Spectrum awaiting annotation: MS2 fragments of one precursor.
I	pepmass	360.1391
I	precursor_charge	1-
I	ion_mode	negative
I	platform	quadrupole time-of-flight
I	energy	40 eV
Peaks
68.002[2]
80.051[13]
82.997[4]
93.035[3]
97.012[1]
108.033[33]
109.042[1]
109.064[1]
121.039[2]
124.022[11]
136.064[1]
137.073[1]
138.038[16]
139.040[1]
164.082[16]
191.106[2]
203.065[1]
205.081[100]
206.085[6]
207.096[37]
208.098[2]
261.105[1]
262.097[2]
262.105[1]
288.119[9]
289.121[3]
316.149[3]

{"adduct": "[M-H]-", "precursor_ion": "C18H22N3O3S-", "formula": "C18H23N3O3S", "groups": "carboxylic acid, tertiary amine, piperidine, thiophene", "smiles": "O=C(O)c1sccc1CN1CCC(Cc2nc(C3CCC3)no2)CC1"}
